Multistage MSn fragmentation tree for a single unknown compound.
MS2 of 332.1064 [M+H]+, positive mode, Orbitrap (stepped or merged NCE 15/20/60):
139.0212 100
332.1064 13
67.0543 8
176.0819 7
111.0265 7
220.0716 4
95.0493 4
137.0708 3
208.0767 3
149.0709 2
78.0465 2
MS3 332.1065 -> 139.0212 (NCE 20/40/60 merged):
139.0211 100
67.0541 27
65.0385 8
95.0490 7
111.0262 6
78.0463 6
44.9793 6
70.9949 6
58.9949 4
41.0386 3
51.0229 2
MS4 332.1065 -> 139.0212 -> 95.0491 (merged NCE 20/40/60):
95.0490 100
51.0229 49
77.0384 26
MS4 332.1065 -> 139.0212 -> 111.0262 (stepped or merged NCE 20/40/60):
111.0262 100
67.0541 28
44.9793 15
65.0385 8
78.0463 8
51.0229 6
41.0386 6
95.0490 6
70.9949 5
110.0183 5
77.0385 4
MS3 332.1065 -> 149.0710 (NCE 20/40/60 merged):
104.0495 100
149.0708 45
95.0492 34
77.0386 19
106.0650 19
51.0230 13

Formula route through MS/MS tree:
C16H18N3O3S+ -(C9H11N3O2)-> C7H7OS+ -(CS)-> C6H7O+
C16H18N3O3S+ -(C9H11N3O2)-> C7H7OS+ -(CO)-> C6H7S+
C16H18N3O3S+ -(C8H9NO2S)-> C8H9N2O+
Anyone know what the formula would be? C16H17N3O3S. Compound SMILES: Cc1cc(C)c(C(=O)N2CC3CC2C3c2ocnc2C(N)=O)s1.
